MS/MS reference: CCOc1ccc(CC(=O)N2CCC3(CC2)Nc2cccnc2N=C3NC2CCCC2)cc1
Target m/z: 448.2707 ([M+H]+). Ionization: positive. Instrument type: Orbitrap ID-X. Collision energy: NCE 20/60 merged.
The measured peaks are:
107.0489 7
109.0631 3
135.0802 7
146.0711 6
162.1025 4
172.0869 6
173.0823 4
174.1026 48
184.0871 7
201.1136 7
218.1405 4
241.1454 2
269.1770 3
448.2703 100
